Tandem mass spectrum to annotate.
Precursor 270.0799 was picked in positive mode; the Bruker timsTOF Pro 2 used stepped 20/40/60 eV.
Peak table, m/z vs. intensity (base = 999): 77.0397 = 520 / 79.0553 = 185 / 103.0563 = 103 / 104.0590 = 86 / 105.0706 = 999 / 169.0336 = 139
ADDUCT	[M+H-H2O]+
PRECURSOR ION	C12H16NO4S+
FRAGMENTS	169.0336 C8H9O2S+, 105.0706 C8H9+, 79.0553 C6H7+, 77.0397 C6H5+
FORMULA	C12H17NO5S
RDBE	5
GROUPS	carboxylic acid, alcohol, sulfonamide, benzene ring
SMILES	CCc1ccccc1S(=O)(=O)NC(CCO)C(=O)O
NAME	2-(2-ethylbenzenesulfonamido)-4-hydroxybutanoic acid
